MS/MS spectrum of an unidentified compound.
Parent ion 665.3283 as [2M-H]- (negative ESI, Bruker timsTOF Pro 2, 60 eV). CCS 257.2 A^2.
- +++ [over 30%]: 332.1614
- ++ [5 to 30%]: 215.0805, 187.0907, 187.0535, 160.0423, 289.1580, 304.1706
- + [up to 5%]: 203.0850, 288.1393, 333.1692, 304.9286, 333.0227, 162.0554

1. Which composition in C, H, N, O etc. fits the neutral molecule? C17H23N3O4
2. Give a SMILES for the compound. N1C(=O)C(C)Oc2c1cccc2C(=O)N(C)CC(=O)NC(C)(C)C
